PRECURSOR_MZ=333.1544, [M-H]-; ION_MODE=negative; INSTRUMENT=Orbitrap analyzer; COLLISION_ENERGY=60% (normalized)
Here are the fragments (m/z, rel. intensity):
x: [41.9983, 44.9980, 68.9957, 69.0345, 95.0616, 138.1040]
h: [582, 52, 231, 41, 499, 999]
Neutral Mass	334.1617
Precursor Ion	C14H20F3N4O2-
Fragments	138.1040 C7H12N3-; 95.0616 C5H7N2-; 69.0345 C4H5O-; 68.9957 CF3-; 41.9983 CNO-
Diagnostic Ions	41.9983 = cyanate
Formula	C14H21F3N4O2
Rdbe	5
Groups	alcohol; urea; piperidine; pyrazole; trifluoromethyl
Smiles	Cc1cc(CC(C)NC(=O)N2CCC(O)(C(F)(F)F)CC2)n[nH]1
